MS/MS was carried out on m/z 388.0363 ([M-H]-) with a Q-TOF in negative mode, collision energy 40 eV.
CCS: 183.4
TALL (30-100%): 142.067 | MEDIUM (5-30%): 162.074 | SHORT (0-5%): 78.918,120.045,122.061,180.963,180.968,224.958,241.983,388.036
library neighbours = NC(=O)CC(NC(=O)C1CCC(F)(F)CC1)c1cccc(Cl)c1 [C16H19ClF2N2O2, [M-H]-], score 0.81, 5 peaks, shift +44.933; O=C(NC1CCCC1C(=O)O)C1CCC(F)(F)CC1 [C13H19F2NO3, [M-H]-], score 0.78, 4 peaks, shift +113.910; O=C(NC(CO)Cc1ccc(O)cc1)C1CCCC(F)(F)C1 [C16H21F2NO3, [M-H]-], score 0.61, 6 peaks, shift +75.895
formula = C16H18BrF2NO3
precursor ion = C16H17BrF2NO3-
fragments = 162.074 C7H10F2NO-, 142.067 C7H9FNO-, 78.918 Br-
diagnostic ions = 78.918 = bromide
rdbe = 7
smiles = C1CC(C(=O)NC(CC(=O)O)c2cccc(Br)c2)CCC1(F)F
